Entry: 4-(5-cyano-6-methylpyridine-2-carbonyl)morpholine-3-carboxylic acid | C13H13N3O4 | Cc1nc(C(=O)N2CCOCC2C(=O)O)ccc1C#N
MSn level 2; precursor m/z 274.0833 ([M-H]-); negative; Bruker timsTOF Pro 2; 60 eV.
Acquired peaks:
strong (>30%): 117.045 133.040
medium (5-30%): 76.019 89.013 91.030 115.031 131.060 156.056
weak (<5%): 90.032 92.014 118.017
CCS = 175.0
